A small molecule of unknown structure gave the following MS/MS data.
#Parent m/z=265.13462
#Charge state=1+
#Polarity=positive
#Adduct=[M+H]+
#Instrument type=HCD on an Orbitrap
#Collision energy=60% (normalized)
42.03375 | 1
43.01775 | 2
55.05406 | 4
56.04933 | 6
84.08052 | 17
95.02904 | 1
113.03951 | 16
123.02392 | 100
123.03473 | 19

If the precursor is [M+H]+, then M = 265.13462 - 1.0073 = 264.1273 Da.
Q: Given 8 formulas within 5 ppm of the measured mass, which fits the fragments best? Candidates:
C14H17FN2O2 -0.2 ppm, 100%
C7H17FN8S -2.8 ppm, 18%
C9H18ClFN6 +3.0 ppm, 77%
C17H16N2O +4.1 ppm, 18%
C11H18F2N2O3 -4.6 ppm, 28%
C14H17FN2O2 accounts for m/z 43.01775 as C2H3O+, something the runner-up C9H18ClFN6 cannot do.
Result: C14H17FN2O2 explains the most MS/MS signal at -0.2 ppm, RDBE 7.
Proposed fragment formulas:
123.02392 C7H4FO+, loss of C7H14N2O
84.08052 C5H10N+, loss of C9H8FNO2; tetrahydropyridinium (piperidine type)
56.04933 C3H6N+, loss of C11H12FNO2
55.05406 C4H7+, loss of C10H11FN2O2
Portions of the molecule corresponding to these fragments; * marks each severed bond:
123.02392 *C(=O)c1ccc(F)cc1
84.08052 *C1CCN(*)CC1
The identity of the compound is CC(=O)N1CCC(NC(=O)c2ccc(F)cc2)CC1, formula C14H17FN2O2.
